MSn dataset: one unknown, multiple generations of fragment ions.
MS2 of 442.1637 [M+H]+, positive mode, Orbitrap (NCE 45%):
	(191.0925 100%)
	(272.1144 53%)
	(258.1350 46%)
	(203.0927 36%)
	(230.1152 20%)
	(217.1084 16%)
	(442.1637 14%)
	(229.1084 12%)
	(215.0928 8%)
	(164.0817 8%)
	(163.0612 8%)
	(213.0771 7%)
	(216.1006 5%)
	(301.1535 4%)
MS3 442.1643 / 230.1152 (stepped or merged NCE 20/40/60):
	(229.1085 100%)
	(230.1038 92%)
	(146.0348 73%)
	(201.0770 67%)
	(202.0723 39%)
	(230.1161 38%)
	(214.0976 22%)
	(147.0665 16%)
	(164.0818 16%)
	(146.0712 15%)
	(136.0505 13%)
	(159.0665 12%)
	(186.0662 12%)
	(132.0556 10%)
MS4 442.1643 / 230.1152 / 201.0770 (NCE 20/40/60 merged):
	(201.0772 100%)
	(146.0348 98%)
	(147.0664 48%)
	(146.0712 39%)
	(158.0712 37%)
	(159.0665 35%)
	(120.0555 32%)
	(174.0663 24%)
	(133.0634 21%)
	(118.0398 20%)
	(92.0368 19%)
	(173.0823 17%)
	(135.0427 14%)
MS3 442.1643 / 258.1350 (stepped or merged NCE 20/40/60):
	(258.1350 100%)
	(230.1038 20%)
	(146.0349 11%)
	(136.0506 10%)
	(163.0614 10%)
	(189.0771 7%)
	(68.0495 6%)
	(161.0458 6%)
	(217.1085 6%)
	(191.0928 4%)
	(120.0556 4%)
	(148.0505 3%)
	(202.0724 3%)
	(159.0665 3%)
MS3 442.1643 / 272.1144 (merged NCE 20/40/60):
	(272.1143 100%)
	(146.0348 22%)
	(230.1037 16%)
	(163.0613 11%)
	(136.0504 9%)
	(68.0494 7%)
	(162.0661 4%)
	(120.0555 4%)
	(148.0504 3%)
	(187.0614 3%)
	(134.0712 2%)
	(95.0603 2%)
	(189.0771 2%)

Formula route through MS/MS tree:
C22H25ClN5O3+, minus C9H9ClO2 gives C13H16N5O+
C22H25ClN5O3+, minus C9H11ClO gives C13H14N5O2+
Give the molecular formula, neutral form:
C22H24ClN5O3
Structure, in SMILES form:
CCn1c(=O)c(N2CCN(C(=O)COc3ccc(Cl)cc3C)CC2)nc2ccncc21
Any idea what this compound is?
2-{4-[2-(4-CHLORO-2-METHYLPHENOXY)ACETYL]PIPERAZIN-1-YL}-4-ETHYL-3H,4H-PYRIDO[3,4-B]PYRAZIN-3-ONE
